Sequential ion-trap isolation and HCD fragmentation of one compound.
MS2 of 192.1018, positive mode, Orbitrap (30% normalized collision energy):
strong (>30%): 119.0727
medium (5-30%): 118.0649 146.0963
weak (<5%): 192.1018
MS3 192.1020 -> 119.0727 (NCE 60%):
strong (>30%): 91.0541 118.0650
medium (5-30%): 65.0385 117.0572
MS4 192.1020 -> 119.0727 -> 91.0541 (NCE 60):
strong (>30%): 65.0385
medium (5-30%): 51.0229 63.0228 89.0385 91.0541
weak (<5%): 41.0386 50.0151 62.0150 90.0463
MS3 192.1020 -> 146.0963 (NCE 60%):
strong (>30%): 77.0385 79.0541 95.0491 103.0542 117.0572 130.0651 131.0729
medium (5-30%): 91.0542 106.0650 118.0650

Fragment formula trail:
C11H14NO2+ -(C3H5O2)-> C8H9N+ -(CH2N)-> C7H7+
C11H14NO2+ -(CH2O2)-> C10H12N+
1. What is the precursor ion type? [M+H]+
2. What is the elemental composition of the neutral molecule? C11H13NO2
3. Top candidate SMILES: CC(C(=O)O)N1CCc2ccccc21
